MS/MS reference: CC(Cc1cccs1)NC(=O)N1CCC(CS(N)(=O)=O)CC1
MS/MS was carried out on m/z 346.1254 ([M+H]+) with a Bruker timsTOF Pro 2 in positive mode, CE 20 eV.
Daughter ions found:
M/Z | norm. int. | Ion
----- | ----- | -----
124.077 | 3 | C7H10NO+
125.043 | 7 | C7H9S+
162.059 | 2 | C6H12NO2S+
179.085 | 44 | 
188.038 | 4 | C7H10NO3S+
205.065 | 100 | C7H13N2O3S+
222.091 | 10 | C7H16N3O3S+
248.107 | 50 | C9H18N3O3S+
346.125 | 37 | C14H24N3O3S2+
Ion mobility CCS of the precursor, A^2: 174.6
